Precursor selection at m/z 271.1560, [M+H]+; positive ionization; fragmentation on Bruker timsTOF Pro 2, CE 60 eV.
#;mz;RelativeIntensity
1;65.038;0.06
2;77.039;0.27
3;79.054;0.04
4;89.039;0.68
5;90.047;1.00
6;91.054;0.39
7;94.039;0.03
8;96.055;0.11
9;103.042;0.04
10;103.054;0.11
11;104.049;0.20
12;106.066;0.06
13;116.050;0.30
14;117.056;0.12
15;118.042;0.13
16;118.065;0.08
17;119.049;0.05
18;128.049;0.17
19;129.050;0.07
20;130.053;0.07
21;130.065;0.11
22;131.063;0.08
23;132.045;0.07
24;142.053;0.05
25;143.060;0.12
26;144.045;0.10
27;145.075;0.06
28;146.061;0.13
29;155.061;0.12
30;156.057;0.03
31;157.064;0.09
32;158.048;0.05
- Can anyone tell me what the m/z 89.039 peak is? C7H5+
- Single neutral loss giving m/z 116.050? C7H13N3O
- Candidate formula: C15H18N4O
- Which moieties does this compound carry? amide; tertiary amine; benzene ring; pyrrolidine; pyrazole
- Which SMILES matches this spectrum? O=C(Nc1cc[nH]n1)c1cccc(CN2CCCC2)c1
